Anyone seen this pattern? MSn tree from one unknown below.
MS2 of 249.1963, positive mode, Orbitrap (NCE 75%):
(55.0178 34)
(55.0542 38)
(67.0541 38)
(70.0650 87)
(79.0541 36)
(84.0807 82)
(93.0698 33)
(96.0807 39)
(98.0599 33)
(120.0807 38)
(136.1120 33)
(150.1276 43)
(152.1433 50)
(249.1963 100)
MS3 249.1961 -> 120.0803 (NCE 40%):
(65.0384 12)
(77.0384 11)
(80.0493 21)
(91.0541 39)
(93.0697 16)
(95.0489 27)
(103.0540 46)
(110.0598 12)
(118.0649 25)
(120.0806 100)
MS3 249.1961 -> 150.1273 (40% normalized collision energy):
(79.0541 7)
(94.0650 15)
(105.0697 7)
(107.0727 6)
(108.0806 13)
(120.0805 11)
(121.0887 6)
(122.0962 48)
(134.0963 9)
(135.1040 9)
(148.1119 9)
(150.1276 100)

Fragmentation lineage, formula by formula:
C15H25N2O+ -(C7H15NO)-> C8H10N+
C15H25N2O+ -(C5H9NO)-> C10H16N+
Q: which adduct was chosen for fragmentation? [M+H]+. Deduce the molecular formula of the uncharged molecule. C15H24N2O. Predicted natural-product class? Alkaloids / Lysine alkaloids / Quinolizidine alkaloids. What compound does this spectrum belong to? Sophoridine. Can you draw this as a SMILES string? O=C1CCCC2C3CCCN4CCCC(CN12)C34. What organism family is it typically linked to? Fabaceae.
